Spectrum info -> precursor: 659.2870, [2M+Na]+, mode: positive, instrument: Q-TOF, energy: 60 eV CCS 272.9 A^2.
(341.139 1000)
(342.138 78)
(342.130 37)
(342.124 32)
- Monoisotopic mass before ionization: 318.1492
- Best-fit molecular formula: C16H19FN4O2
- Interpreted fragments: 341.139 C16H19FN4NaO2+
- Degree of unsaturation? 9
